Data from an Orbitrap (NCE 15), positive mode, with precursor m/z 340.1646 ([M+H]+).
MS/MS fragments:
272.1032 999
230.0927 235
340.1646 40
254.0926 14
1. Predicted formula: C19H21N3O3
2. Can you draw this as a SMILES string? c1ccc(NC(C)=O)cc1NC(=O)c1ccnc(OC2CCCC2)c1
